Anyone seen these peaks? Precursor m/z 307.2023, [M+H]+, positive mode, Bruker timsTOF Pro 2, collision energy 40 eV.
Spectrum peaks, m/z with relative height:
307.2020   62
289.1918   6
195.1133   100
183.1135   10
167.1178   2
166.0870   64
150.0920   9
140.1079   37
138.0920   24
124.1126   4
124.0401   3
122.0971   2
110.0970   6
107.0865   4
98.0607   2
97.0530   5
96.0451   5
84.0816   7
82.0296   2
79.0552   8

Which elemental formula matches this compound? C17H26N2O3. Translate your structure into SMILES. Cc1nc(CC(C)C)oc1C(=O)N1CCC(O)C12CCCC2.
